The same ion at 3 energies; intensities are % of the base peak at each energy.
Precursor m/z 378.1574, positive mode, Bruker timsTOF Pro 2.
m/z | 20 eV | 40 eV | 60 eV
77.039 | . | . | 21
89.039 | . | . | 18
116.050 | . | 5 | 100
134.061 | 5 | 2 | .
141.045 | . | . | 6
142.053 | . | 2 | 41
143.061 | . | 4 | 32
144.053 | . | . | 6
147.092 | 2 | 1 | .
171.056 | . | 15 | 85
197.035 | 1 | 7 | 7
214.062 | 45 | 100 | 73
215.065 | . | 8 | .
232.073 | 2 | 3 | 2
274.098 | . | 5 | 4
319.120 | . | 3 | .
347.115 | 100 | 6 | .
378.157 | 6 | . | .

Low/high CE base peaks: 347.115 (C19H15N4O3+) / 116.050 (C8H6N+).
{"adduct": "[M+H]+", "fragments": "347.115 C19H15N4O3+, 214.062 C11H8N3O2+, 171.056 C10H7N2O+, 143.061 C9H7N2+, 142.053 C9H6N2+, 116.050 C8H6N+, 89.039 C7H5+, 77.039 C6H5+", "formula": "C20H19N5O3", "smiles": "CNC(=O)c1ccc(C)c(NC(=O)c2cc(C(N)=O)n(-c3ccccc3)n2)c1"}
